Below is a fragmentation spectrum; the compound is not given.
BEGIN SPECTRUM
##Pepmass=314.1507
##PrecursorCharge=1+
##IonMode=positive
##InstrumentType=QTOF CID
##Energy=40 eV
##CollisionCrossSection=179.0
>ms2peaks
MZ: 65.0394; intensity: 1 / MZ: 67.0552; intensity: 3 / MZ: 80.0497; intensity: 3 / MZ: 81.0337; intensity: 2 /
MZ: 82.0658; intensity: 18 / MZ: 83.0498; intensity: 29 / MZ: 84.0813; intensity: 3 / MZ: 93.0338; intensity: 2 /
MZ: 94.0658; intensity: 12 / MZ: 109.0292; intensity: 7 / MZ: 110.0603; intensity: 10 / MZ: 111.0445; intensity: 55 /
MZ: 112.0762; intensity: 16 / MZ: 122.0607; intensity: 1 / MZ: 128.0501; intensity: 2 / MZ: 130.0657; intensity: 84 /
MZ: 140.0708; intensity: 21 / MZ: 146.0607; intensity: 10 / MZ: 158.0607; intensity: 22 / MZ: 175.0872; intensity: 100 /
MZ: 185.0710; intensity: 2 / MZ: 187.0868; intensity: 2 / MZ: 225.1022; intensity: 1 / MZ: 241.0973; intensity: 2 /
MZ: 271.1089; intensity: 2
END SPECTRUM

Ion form [M+H]+; neutral M computed as 314.1507 - 1.0073 = 313.1434.
Against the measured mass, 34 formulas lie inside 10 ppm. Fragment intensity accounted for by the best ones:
C8H21FN7O3P +2.1 ppm, 98%
C17H19N3O3 +2.5 ppm, 98%
C11H20N7O2P +5.8 ppm, 99%
C10H16FN9O2 +7.4 ppm, 97%
Coverage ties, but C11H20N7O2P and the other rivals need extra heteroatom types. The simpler C17H19N3O3 is right (+2.5 ppm; RDBE 10).
So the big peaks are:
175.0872 C10H11N2O+, loss of C7H9NO2
158.0607 C10H8NO+, loss of C7H12N2O2
140.0708 C7H10NO2+, loss of C10H10N2O
130.0657 C9H8N+, loss of C8H12N2O3
111.0445 C6H7O2+, loss of C11H13N3O
83.0498 C5H7O+, loss of C12H13N3O2
82.0658 C5H8N+, loss of C12H12N2O3
The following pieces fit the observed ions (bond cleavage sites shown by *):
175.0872 *NCc1cc(=O)[nH]c2ccccc12
158.0607 *Cc1cc(=O)[nH]c2ccccc12
140.0708 *C(=O)C12CNCC1COC2
The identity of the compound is O=C(NCc1cc(=O)[nH]c2ccccc12)C12CNCC1COC2, formula C17H19N3O3.
